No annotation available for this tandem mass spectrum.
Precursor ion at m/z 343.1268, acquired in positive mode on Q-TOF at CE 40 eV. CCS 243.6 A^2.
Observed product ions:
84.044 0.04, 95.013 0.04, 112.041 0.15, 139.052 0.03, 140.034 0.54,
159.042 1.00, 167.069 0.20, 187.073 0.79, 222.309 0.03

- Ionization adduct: [M+H]+
- What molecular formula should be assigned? C16H17F3N2O3
- Functional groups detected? amide; imide; benzene ring; trifluoromethyl
- Give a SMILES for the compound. CC(C)(NC(=O)CC1CC(=O)NC1=O)c1cccc(C(F)(F)F)c1
